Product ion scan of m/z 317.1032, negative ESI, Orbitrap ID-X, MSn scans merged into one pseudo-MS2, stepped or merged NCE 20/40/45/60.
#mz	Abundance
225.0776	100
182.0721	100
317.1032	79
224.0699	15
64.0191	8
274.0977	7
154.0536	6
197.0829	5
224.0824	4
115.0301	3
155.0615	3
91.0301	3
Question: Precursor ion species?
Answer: [M-H]-
Question: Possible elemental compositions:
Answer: C8H20FN4O6P (+0.1 ppm), C12H19ClN4O4 (+3.1 ppm), C18H14N4O2 (-3.8 ppm), C12H18F4O5 (+4.5 ppm); 33 CHNOPSFCl formulas within 5 ppm
Question: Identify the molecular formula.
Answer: C18H14N4O2
Question: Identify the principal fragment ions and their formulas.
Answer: 274.0977 C17H12N3O-, 225.0776 C12H9N4O-, 197.0829 C11H9N4-, 182.0721 C11H8N3-
Question: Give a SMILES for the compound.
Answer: Nc1cccc(-c2cc3c(Oc4cccc(O)c4)ncnc3[nH]2)c1
